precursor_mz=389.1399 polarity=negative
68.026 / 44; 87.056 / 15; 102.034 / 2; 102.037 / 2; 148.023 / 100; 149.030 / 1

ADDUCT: [M+HCOO]-
FORMULA: C16H20N6OS
PRECURSOR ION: C17H21N6O3S-
FRAGMENTS: 148.023 C8H6NS-; 87.056 C3H7N2O-; 68.026 C2H2N3-
SMILES: CN(CCn1cnnc1)CC(=O)NCCc1nc2ccccc2s1
INSTRUMENT: Bruker timsTOF Pro 2
COLLISION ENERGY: 60 eV
CCS: 192.1
